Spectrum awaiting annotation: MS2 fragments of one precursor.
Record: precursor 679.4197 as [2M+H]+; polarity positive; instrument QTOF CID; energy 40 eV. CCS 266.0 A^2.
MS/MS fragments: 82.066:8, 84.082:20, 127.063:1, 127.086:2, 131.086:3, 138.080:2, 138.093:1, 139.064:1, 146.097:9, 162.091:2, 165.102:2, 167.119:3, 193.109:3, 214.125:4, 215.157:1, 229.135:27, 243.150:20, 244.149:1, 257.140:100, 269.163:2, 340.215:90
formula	C19H25N5O
smiles	C1CC(n2nnc(C(=O)N(Cc3ccccc3)C3CC3)c2C)CCN1
